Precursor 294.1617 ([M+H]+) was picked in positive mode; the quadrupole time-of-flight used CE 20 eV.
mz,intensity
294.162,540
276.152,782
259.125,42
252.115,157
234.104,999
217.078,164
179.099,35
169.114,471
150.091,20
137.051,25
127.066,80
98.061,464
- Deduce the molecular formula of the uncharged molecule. C15H20FN3O2
- Annotated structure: CC(C)Nc1cccc(F)c1NC(=O)C1CCCC(=O)N1
- Identified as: (2R)-N-{2-fluoro-6-[(propan-2-yl)amino]phenyl}-6-oxopiperidine-2-carboxamide
